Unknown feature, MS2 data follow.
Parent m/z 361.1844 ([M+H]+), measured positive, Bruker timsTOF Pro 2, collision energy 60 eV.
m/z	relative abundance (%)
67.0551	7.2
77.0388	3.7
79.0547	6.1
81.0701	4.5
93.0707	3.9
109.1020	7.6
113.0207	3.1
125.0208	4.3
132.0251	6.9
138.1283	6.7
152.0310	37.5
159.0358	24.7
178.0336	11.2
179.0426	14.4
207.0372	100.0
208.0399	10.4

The [M+H]+ assignment implies a neutral mass of 361.1844 - 1.0073 = 360.1771 Da.
Mass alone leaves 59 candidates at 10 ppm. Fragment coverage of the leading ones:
C14H20N10O2 +0.1 ppm, 83%
C14H28N6OS2 +1.4 ppm, 89%
C19H22F2N4O +2.7 ppm, 96%
C13H24N6O6 +3.9 ppm, 93%
C16H29ClN4OS +5.7 ppm, 87%
The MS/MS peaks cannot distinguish C19H22F2N4O from C13H24N6O6. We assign C19H22F2N4O (+2.7 ppm error, RDBE 10).
Fragment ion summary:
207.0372 C10H5F2N2O+, loss of C9H18N2
179.0426 C9H5F2N2+, loss of C10H18N2O
178.0336 C9H4F2N2+, loss of C10H19N2O
159.0358 C9H4FN2+, loss of C10H19FN2O
109.1020 C8H13+, loss of C11H10F2N4O
Fragment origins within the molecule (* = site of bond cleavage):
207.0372 *C(=O)c1ccn(-c2ccc(F)cc2F)n1
179.0426 *c1ccn(-c2ccc(F)cc2F)n1
178.0336 *c1ccn(-c2ccc(F)cc2F)n1
Verdict: O=C(NC1CCC2CNCCC2C1)c1ccn(-c2ccc(F)cc2F)n1 (formula C19H22F2N4O).
